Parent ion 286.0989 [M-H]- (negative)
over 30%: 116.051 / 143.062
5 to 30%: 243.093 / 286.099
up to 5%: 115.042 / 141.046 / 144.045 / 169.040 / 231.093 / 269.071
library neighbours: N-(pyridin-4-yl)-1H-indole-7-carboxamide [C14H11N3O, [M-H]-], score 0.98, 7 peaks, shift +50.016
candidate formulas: C18H13N3O (+1.1 ppm), C9H22ClN3O3S (-3.0 ppm), C9H20Cl2FN5 (-6.3 ppm), C11H10FN9 (+6.5 ppm), C7H15F2N5O5 (+7.1 ppm); 32 CHNOPSFCl formulas within 10 ppm
formula: C18H13N3O
smiles: O=C(Nc1cnc2ccccc2c1)c1cccc2cc[nH]c12
instrument: Bruker timsTOF Pro 2
collision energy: 40 eV
ccs: 166.3
